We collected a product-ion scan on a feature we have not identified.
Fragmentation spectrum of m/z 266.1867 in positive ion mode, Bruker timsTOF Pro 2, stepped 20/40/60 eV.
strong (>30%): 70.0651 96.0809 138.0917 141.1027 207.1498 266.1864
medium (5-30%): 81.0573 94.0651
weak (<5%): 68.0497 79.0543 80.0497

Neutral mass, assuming [M+H]+: 266.1867 - 1.0073 = 265.1794 Da.
For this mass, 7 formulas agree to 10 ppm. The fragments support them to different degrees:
C7H23N9S -1.1 ppm, 34%
C14H23N3O2 +1.5 ppm, 100%
C11H24FN3O3 -2.8 ppm, 18%
C9H24ClN7 +4.7 ppm, 54%
C7H20FN9O +7.3 ppm, 94%
Chosen: C14H23N3O2. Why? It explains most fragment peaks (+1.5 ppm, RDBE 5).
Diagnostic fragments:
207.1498 C12H19N2O+, loss of C2H5NO
141.1027 C7H13N2O+, loss of C7H11NO
138.0917 C8H12NO+, loss of C6H12N2O
96.0809 C6H10N+, loss of C8H14N2O2
94.0651 C6H8N+, loss of C8H16N2O2
81.0573 C5H7N+, loss of C9H17N2O2
80.0497 C5H6N+, loss of C9H18N2O2
70.0651 C4H8N+, loss of C10H16N2O2; pyrrolinium (proline/pyrrolidine immonium)
Pieces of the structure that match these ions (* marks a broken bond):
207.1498 *C1CCCN1Cc1ncc(C(C)(C)C)o1
141.1027 *CN1CCCC1C(=O)NC
138.0917 *Cc1ncc(C(C)(C)C)o1
81.0573 *CN1CCCC1*
These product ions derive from CNC(=O)C1CCCN1Cc1ncc(C(C)(C)C)o1, molecular formula C14H23N3O2.
Mirror-image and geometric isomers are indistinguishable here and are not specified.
